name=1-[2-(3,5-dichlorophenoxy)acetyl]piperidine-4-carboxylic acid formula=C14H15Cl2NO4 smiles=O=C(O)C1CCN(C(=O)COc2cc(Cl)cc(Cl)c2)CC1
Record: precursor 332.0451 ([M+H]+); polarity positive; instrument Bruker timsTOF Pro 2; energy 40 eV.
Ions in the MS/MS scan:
# mz;Abund;annotation
128.0708;1.000;C6H10NO2+
82.0652;0.512;C5H8N+
142.0863;0.406;C7H12NO2+
126.0916;0.396;C7H12NO+
174.9709;0.340;C7H5Cl2O+
114.0550;0.272;C5H8NO2+
110.9997;0.210;C6H4Cl+
162.0914;0.207;
84.0809;0.200;C5H10N+
134.0602;0.196;C8H8NO+
160.0755;0.159;
144.9605;0.133;C6H3Cl2+
112.0760;0.107;C6H10NO+
146.9768;0.107;C6H5Cl2+
99.0442;0.077;C5H7O2+
96.0807;0.075;C6H10N+
136.0758;0.067;C8H10NO+
